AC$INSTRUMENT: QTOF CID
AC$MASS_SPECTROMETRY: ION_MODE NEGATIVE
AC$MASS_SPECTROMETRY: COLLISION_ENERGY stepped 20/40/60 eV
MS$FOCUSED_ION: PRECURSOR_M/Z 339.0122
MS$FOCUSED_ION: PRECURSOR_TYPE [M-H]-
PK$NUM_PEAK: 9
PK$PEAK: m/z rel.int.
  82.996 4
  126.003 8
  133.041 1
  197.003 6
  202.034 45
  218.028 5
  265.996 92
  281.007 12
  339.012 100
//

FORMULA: C13H12N2O5S2
GROUPS: carboxylic acid; amide; sulfonamide; benzene ring; thiophene
SMILES: O=C(O)CNS(=O)(=O)c1cccc(NC(=O)c2ccsc2)c1
NAME: 2-[3-(thiophene-3-amido)benzenesulfonamido]acetic acid
